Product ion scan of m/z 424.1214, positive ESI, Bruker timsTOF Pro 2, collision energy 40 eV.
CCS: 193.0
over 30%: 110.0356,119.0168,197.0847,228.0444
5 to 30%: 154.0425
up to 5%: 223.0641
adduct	[M+H]+
formula	C18H22ClN5O3S
groups	aniline nitrogen; urea; benzene ring; piperazine; pyrazole; aryl chloride
smiles	C1CN(c2cccc(Cl)c2)CCN1C(=O)Nc1ccnn1C1CCS(=O)(=O)C1
